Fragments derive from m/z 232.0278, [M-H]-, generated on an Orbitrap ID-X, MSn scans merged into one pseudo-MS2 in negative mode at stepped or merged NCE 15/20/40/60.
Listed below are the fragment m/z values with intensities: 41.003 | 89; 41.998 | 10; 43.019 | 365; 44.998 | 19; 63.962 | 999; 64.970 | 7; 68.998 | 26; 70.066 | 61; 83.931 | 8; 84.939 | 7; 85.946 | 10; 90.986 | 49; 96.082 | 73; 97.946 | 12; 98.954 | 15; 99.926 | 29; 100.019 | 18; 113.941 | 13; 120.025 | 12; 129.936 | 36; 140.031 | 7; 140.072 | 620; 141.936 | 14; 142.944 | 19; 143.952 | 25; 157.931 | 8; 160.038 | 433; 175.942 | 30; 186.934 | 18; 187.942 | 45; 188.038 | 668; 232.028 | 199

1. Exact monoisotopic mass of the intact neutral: 233.0358
2. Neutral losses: CO2 (carbon dioxide) to 188.038
3. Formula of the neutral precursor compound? C8H11NO5S
4. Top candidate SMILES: C1C(=O)N2C(C(=O)O)C(C)(C)S(=O)(=O)C12
5. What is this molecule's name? Sulbactam
